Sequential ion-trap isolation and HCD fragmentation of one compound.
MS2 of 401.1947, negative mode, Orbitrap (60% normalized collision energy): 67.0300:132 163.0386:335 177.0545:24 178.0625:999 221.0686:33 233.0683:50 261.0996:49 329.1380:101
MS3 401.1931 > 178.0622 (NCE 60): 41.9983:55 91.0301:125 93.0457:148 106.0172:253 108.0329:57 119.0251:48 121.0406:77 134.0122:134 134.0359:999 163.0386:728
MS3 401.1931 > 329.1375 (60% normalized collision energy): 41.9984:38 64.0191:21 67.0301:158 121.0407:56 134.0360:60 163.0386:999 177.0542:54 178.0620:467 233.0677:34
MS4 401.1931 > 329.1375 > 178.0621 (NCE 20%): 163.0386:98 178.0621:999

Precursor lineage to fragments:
C19H25N6O4- -(C11H17N3O2)-> C8H8N3O2-
C19H25N6O4- -(C4H8O)-> C15H17N6O3- -(C7H9N3O)-> C8H8N3O2-
What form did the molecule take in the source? [M-H]-
Neutral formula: C19H26N6O4
What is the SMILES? COCCCn1c(C(=O)NCCCn2ccnc2)cc2c(=O)n(C)c(=O)n(C)c21
